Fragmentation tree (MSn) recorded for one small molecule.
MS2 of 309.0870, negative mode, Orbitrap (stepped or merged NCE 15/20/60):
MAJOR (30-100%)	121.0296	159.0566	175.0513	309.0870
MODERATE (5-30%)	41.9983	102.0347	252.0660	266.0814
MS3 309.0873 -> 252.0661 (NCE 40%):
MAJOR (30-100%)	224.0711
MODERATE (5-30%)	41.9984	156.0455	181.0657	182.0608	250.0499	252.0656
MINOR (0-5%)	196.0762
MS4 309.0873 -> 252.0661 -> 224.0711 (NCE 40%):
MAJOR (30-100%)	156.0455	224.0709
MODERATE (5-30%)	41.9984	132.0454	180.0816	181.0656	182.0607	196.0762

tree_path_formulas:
C17H13N2O4- -(C2H3NO)-> C15H10NO3- -(CO)-> C14H10NO2-
What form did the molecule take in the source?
[M-H]-
What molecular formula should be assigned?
C17H14N2O4
Is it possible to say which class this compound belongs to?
1,4-benzodiazepines
Please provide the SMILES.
CN1C(=O)c2ccccc2NC(=O)C12OC2c1cccc(O)c1
Which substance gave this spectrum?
(-)-Cyclopenol
